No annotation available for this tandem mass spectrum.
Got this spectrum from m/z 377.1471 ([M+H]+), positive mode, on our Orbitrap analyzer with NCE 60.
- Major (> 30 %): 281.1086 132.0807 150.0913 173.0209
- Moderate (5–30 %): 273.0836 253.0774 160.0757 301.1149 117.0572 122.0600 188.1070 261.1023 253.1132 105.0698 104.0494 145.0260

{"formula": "C20H19F3N2O2", "smiles": "CCC(=O)N1CCCc2ccc(NC(=O)c3ccccc3C(F)(F)F)cc21"}
